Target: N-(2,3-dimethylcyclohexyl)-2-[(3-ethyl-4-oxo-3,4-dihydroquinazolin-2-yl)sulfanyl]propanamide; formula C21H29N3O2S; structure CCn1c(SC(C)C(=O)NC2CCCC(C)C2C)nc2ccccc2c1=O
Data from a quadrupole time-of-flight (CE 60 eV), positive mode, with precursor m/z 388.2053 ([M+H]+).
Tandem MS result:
69.070; 0.06
77.039; 0.02
111.117; 0.02
118.065; 0.05
120.045; 0.03
128.050; 0.02
145.040; 0.04
146.061; 1.00
162.002; 0.03
174.055; 0.09
205.043; 0.13
233.038; 0.03
Ion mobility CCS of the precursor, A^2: 199.3
